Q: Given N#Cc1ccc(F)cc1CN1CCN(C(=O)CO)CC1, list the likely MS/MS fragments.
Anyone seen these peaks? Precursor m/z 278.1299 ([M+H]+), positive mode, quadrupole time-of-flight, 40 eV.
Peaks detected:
strong (>30%): 85.0768 [C4H9N2+] 134.0406 [C8H5FN+] 177.0828 [C10H10FN2+]
medium (5-30%): 84.0691 [C4H8N2+] 107.0297 [C7H4F+] 128.0713 [C6H10NO2+] 136.0562 [C8H7FN+] 151.0673 [C8H8FN2+] 203.0984 [C12H12FN2+] 220.1247 [C12H15FN3+]
weak (<5%): 68.0505 [C4H6N+] 70.0660 [C4H8N+] 83.0610 [C4H7N2+] 98.0845 [C5H10N2+] 148.0565 [C9H7FN+] 160.0563 [C10H7FN+]
CCS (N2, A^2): 163.8
